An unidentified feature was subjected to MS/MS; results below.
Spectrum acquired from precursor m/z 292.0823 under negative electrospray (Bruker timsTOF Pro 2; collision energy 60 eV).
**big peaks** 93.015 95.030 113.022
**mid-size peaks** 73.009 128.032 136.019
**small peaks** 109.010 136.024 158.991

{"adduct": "[M-H]-", "neutral_mass": "293.0897", "formula": "C12H17F2NO3S", "groups": "methoxy, sulfonamide, benzene ring, aryl fluoride", "smiles": "COC(CNS(=O)(=O)c1cccc(F)c1F)C(C)C"}
